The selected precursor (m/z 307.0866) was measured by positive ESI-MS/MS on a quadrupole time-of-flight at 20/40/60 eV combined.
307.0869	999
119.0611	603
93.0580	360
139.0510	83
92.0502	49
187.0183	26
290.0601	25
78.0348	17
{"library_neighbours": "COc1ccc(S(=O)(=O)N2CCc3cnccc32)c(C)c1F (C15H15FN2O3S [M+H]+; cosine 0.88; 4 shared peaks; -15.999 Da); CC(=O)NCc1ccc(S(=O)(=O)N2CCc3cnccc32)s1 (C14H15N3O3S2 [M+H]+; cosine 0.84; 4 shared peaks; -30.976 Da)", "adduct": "[M+H]+", "neutral_mass": "306.0787", "candidate_formulas": "C14H20Cl2O3 (+1.2 ppm), C13H14N4O3S (+2.2 ppm), C10H18ClF3N2OS (+4.2 ppm), C7H17Cl2FN6O2 (+6.3 ppm); 65 CHNOPSFCl formulas within 10 ppm", "formula": "C13H14N4O3S", "smiles": "Cn1cc(S(=O)(=O)N2CCc3cnccc32)cc1C(N)=O"}
